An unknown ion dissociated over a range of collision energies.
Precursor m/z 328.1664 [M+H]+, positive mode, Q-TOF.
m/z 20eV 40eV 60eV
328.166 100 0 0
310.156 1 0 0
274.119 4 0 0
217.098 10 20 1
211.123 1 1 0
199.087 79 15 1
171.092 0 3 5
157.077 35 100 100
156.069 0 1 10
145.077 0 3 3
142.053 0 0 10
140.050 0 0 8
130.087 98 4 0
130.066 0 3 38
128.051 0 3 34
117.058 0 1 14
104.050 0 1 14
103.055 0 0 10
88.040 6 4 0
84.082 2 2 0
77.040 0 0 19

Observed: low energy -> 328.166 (C18H22N3O3+) base peak; high energy -> 157.077 (C10H9N2+) base peak.
{"fragments": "217.098 C12H13N2O2+, 199.087 C12H11N2O+, 157.077 C10H9N2+, 142.053 C9H6N2+, 130.087 C6H12NO2+, 128.051 C9H6N+, 104.050 C7H6N+, 77.040 C6H5+", "formula": "C18H21N3O3", "smiles": "O=C(O)CN(C(=O)CCc1cnn(-c2ccccc2)c1)C1CCC1"}
